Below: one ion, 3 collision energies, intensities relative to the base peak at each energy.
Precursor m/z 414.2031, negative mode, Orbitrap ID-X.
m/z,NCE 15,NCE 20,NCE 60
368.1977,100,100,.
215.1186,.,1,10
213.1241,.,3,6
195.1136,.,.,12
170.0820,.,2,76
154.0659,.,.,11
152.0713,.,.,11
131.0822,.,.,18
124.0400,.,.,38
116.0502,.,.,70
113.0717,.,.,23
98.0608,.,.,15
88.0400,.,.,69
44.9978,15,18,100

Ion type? [M+HCOO]-. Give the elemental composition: C21H27N3O3. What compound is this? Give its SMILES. CC(NC(=O)C1CCC1)C(=O)N1CCOCC1Cc1c[nH]c2ccccc12.
